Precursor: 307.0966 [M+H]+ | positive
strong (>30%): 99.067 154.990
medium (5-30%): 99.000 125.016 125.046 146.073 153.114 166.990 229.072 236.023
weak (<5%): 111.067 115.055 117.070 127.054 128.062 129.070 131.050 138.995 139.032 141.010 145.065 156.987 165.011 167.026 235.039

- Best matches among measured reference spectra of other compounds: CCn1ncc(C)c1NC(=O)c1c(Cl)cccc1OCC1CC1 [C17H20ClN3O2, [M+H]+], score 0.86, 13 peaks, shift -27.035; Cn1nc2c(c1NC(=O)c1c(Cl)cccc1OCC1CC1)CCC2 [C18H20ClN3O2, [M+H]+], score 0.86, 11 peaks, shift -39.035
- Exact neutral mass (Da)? 306.0884
- Formula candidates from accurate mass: C10H8F2N10 (-2.7 ppm), C14H15ClN4O2 (+3.2 ppm), C12H11FN6O3 (+5.4 ppm); 64 CHNOPSFCl formulas within 10 ppm
- Provide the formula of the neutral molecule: C14H15ClN4O2
- What's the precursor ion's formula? C14H16ClN4O2+
- Top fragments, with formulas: 236.023 C10H7ClN3O2+, 229.072 C11H9N4O2+, 166.990 C8H4ClO2+, 154.990 C7H4ClO2+, 125.046 C4H5N4O+, 125.016 C7H6Cl+, 99.067 C3H7N4+, 99.000 C5H4Cl+
- Which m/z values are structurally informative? 125.016 = chlorobenzyl
- Tentative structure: Cn1cnnc1NC(=O)c1c(Cl)cccc1OCC1CC1
- Instrument: Bruker timsTOF Pro 2
- CE: 40 eV
